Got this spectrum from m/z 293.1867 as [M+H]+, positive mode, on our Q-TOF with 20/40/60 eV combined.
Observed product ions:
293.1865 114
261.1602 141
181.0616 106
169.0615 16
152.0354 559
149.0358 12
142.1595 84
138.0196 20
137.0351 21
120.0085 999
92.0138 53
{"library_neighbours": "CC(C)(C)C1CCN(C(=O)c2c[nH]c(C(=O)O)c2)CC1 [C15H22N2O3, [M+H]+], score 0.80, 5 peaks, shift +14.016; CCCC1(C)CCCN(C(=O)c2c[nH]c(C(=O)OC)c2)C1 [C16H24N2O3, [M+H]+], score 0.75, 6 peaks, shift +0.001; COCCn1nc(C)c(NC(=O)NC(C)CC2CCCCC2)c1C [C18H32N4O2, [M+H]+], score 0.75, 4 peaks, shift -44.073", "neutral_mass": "292.1787", "formula": "C16H24N2O3", "fragments": "261.1602 C15H21N2O2+; 152.0354 C7H6NO3+; 120.0085 C6H2NO2+", "groups": "ester, amide, methoxy", "smiles": "COC(=O)c1cc(C(=O)N2CC(C(C)C)C2C(C)C)c[nH]1"}
